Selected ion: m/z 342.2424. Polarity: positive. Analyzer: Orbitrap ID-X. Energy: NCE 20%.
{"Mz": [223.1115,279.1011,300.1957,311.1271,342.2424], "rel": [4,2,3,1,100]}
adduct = [M+H]+
formula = C22H31NO2
fragments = 223.1115 C16H15O+
smiles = c1(CO)ccc(O)c(C(CCN(C(C)C)C(C)C)c2ccccc2)c1
name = Desfesoterodine
